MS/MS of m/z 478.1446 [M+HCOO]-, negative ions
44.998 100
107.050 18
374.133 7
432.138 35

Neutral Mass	433.1460
Formula	C24H23N3O3S
Neutral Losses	CH2O2 (formic acid from the adduct) to 432.138
Rdbe	15
Groups	amide, lactam, benzene ring, pyridine
Smiles	CCN1C(=O)c2cccnc2Sc2cc(CNC(=O)COc3cccc(C)c3)ccc21
Name	N-[(6-ETHYL-5-OXO-5,6-DIHYDROPYRIDO[2,3-B][1,5]BENZOTHIAZEPIN-9-YL)METHYL]-2-(3-METHYLPHENOXY)ACETAMIDE
Instrument	Orbitrap ID-X
Collision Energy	20% (normalized)
